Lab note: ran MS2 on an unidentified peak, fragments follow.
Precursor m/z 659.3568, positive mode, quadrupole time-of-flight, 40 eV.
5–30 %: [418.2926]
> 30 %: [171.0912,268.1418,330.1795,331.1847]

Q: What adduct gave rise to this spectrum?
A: [2M+H]+
Q: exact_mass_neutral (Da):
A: 329.1739
Q: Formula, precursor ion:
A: C36H47N6O6+
Q: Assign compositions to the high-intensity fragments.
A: 330.1795 C18H24N3O3+, 171.0912 C11H11N2+
Q: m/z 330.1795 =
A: C18H24N3O3+
Q: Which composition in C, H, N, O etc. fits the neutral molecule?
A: C18H23N3O3
Q: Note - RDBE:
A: 9
Q: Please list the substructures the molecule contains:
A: amide; methoxy; benzene ring; pyrazole
Q: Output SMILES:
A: COC1(C(=O)NCc2cccc(-c3cnn(C)c3)c2)CCOCC1
